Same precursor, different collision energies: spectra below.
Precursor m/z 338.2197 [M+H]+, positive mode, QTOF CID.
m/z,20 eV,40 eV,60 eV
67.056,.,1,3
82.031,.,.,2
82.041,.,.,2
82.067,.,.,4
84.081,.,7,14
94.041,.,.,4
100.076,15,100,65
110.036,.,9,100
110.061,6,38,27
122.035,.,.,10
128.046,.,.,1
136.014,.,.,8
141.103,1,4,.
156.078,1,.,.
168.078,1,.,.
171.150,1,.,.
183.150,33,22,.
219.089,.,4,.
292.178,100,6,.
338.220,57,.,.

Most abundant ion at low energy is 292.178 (C14H22N5O2+); at high energy it is 110.036 (C4H4N3O+).
Q: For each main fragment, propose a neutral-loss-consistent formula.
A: 292.178 C14H22N5O2+, 183.150 C10H19N2O+, 110.061 C6H8NO+, 110.036 C4H4N3O+, 100.076 C5H10NO+, 84.081 C5H10N+
Q: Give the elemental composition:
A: C16H27N5O3
Q: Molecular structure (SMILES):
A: CCOC(=O)c1ncn(C2CCN(C(=O)N(C)C(C)C)CC2)c1N
